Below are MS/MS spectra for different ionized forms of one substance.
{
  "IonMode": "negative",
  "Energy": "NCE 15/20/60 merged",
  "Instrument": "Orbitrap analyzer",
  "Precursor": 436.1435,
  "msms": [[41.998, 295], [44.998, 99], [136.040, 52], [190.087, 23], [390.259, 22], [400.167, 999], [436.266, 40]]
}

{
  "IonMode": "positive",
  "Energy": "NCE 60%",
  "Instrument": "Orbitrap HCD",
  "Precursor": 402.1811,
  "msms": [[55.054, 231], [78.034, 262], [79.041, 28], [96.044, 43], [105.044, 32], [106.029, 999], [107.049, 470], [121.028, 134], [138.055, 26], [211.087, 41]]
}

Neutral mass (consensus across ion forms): 401.1741 from 436.1435 as [M+Cl]-; 401.1738 from 402.1811 as [M+H]+
{"formula": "C24H23N3O3", "fragments": "from the [M+H]+ precursor, 121.028 C7H5O2+; 107.049 C7H7O+; 106.029 C6H4NO+; 78.034 C5H4N+; 55.054 C4H7+", "smiles": "c1cc(C(=O)Nc2ccc(CNC(=O)c3ccccc3OCC3CC3)cc2)ccn1"}
